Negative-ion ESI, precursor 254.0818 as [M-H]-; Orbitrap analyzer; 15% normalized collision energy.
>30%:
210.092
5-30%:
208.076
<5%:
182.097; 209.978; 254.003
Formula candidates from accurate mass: C7H17N3O5S (+0.7 ppm), C13H15F2NS (-1.0 ppm), C15H13NO3 (-1.8 ppm), C7H15ClFN5O2 (-3.0 ppm), C10H13F4NO2 (+3.3 ppm); 12 CHNOPSFCl formulas within 5 ppm. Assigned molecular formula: C15H13NO3. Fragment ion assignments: 210.092 C14H12NO-; 208.076 C14H10NO-. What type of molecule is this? Benzene and substituted derivatives / Benzophenones. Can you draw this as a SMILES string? Nc1c(CC(=O)O)cccc1C(=O)c1ccccc1. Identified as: Amfenac.
